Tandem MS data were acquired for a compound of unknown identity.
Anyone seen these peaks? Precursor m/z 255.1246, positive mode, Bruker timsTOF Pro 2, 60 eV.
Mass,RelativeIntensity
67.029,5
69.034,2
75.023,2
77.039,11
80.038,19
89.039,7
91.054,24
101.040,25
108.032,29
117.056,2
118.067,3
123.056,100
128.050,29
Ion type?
[M+H]+
What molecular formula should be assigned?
C14H14N4O
Name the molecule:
N-[4-(cyanomethyl)phenyl]-3-ethyl-1H-pyrazole-5-carboxamide
Please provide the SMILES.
CCc1cc(C(=O)Nc2ccc(CC#N)cc2)[nH]n1
